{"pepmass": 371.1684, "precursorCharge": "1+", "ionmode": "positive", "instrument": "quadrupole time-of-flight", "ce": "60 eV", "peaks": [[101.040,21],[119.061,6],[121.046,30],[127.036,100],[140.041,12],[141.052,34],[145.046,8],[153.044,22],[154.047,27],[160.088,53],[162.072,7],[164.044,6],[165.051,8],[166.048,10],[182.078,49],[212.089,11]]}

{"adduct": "[M+H]+", "precursor_ion": "C20H21F2N4O+", "formula": "C20H20F2N4O", "rdbe": "12", "smiles": "Cn1c(CN2CCOC(c3ccc(F)cc3F)C2)nnc1-c1ccccc1"}
